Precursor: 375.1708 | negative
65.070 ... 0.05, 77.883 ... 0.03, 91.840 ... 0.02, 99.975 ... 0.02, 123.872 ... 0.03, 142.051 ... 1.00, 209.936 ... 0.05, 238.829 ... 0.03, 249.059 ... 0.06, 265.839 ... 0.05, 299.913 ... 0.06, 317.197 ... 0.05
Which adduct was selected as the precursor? [M-H]-
Theoretical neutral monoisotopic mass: 376.1787
Elemental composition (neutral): C23H24N2O3
What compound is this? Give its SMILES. Cc1nc2ccccc2c(-c2ccccc2)c1CC(=O)NC1CCOCC1O
MS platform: Bruker timsTOF Pro 2
Energy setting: 20 eV
Collision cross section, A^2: 205.5
